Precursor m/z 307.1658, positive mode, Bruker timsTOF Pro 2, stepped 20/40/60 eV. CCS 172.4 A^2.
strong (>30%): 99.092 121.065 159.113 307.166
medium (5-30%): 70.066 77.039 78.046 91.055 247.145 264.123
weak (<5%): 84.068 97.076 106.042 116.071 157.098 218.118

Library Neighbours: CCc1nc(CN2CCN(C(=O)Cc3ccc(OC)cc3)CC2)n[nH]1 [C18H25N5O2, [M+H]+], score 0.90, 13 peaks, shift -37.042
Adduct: [M+H]+
Formula: C16H22N2O4
Fragments: 264.123 C14H18NO4+, 247.145 C14H19N2O2+, 159.113 C7H15N2O2+, 121.065 C8H9O+, 99.092 C5H11N2+, 91.055 C7H7+, 78.046 C6H6+, 77.039 C6H5+
Diagnostic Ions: 121.065 = methoxybenzyl; 91.055 = benzyl/tropylium; 77.039 = phenyl
Smiles: COc1ccc(CC(=O)N2CCN(CCC(=O)O)CC2)cc1
